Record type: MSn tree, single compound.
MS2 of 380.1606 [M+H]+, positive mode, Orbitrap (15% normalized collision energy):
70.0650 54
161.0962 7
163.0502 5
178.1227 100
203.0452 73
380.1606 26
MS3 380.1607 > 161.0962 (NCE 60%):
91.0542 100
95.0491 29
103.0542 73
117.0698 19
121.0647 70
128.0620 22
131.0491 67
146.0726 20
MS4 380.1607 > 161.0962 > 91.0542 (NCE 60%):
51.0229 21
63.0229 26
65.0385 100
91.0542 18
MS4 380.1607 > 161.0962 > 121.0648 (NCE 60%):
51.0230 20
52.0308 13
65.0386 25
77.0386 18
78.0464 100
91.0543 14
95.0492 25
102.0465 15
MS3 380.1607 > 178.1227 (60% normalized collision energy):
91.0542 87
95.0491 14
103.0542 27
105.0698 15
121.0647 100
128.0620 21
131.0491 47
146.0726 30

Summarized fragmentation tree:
C21H22N3O4+ -(C10H9N3O3)-> C11H13O+ -(C4H6O)-> C7H7+
C21H22N3O4+ -(C10H9N3O3)-> C11H13O+ -(C3H4)-> C8H9O+
C21H22N3O4+ -(C10H6N2O3)-> C11H16NO+
formula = C21H21N3O4
smiles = C1CCN(C(=O)Cn2c(=O)[nH]c3ccccc3c2=O)C1c1ccc(OC)cc1
